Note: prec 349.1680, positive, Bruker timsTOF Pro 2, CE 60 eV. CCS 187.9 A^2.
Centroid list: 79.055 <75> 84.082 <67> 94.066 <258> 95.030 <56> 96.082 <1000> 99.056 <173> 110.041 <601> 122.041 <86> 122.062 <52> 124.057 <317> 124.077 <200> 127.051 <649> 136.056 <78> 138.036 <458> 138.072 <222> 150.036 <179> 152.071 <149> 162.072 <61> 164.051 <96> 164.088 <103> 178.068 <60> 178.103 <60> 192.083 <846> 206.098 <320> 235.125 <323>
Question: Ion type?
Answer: [M+H]+
Question: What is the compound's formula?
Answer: C17H21FN4O3
Question: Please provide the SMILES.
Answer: O=C(Nc1ccc(F)cc1)C1CCN(CC(=O)N2CCNC2=O)CC1
